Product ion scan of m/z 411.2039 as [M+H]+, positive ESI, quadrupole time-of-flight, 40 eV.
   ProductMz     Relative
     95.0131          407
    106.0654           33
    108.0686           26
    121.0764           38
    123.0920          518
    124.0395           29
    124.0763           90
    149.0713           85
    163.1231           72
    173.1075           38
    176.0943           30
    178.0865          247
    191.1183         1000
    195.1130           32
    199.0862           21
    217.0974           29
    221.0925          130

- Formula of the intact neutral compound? C22H26N4O4
- Propose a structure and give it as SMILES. Cc1ccc(NC(=O)C2CC2)cc1NC(=O)NC1CCN(C(=O)c2ccoc2)CC1
